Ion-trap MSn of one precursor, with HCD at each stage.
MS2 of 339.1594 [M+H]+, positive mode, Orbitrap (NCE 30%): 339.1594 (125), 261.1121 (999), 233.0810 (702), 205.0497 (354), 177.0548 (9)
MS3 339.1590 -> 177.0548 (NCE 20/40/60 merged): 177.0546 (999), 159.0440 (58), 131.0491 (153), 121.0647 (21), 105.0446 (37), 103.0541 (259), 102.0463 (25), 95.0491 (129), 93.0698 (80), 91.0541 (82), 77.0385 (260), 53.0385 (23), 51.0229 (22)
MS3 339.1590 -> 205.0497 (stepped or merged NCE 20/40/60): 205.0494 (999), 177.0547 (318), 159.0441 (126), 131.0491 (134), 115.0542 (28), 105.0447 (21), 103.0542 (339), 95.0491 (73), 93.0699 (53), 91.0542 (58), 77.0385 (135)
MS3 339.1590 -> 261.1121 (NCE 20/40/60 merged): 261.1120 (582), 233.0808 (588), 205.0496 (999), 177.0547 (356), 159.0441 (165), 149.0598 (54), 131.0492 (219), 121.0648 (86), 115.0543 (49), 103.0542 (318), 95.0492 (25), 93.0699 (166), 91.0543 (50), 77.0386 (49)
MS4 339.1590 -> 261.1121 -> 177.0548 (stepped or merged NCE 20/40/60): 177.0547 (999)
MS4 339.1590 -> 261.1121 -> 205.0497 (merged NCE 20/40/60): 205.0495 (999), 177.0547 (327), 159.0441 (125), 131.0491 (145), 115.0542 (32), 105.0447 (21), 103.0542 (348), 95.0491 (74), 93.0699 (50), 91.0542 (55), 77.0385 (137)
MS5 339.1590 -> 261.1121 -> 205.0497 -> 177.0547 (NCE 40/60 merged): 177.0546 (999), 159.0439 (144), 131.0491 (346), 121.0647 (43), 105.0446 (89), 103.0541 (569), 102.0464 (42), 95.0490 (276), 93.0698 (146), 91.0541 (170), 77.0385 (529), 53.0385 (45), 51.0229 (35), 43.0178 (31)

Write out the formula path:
C21H23O4+ -(C6H6)-> C15H17O4+ -(C4H8)-> C11H9O4+ -(CO)-> C10H9O3+
Which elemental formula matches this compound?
C21H22O4
Structure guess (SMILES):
CCOc1ccc2c(C)c(Cc3ccccc3)c(=O)oc2c1OCC
